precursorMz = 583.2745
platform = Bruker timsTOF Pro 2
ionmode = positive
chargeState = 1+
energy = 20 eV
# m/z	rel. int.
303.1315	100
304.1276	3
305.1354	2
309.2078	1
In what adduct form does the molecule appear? [2M+Na]+. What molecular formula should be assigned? C14H20N2O4. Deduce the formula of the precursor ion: C28H40N4NaO8+. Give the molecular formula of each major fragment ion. 303.1315 C14H20N2NaO4+.
